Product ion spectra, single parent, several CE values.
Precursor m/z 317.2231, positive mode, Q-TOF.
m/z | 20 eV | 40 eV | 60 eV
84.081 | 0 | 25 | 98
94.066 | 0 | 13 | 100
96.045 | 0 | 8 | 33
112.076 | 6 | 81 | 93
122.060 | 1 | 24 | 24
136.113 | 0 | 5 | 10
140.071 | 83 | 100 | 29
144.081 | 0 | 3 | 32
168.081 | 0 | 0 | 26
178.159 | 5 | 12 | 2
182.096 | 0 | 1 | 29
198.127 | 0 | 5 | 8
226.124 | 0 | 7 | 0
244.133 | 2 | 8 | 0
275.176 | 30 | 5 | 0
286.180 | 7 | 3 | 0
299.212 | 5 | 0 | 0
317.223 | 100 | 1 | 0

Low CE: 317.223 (C19H29N2O2+) most intense. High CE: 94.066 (C6H8N+) most intense.
Question: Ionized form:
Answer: [M+H]+
Question: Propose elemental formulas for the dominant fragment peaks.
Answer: 275.176 C16H23N2O2+, 182.096 C13H12N+, 178.159 C12H20N+, 168.081 C12H10N+, 144.081 C10H10N+, 140.071 C7H10NO2+, 122.060 C7H8NO+, 112.076 C6H10NO+
Question: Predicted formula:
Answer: C19H28N2O2
Question: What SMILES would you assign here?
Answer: CC(C)c1cccc(C(C)C)c1NC(=O)C1CCN(C)C(=O)C1
Question: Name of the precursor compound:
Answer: N-[2,6-bis(propan-2-yl)phenyl]-1-methyl-2-oxopiperidine-4-carboxamide
